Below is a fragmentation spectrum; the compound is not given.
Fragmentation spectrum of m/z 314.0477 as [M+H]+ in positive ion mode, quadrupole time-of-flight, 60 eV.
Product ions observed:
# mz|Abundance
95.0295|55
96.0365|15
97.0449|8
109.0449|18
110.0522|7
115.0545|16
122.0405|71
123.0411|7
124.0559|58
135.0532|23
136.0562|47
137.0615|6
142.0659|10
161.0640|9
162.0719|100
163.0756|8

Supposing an [M+H]+ ion, M works out to 314.0477 - 1.0073 = 313.0404 Da.
With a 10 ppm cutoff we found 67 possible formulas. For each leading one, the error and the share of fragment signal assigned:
C11H11F4NO3S +2.7 ppm, 100%
C9H8FN7O3S +3.5 ppm, 100%
C7H10F3N7S2 +4.2 ppm, 100%
C8H11Cl2F2N7 -5.4 ppm, 100%
C11H11F4NO3S and C7H10F3N7S2 tie on the fragments. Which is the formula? C11H11F4NO3S (+2.7 ppm, RDBE 5).
Product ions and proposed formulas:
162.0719 C10H9FN+, loss of CH3F3O3S
161.0640 C10H8FN+, loss of CH4F3O3S
136.0562 C8H7FN+, loss of C3H5F3O3S
124.0559 C7H7FN+, loss of C4H5F3O3S
122.0405 C7H5FN+, loss of C4H7F3O3S
109.0449 C7H6F+, loss of C4H6F3NO3S; fluorobenzyl
97.0449 C6H6F+, loss of C5H6F3NO3S
95.0295 C6H4F+, loss of C5H8F3NO3S
The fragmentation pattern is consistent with O=S(=O)(c1cc(F)ccc1N1CCC(O)C1)C(F)(F)F, formula C11H11F4NO3S.
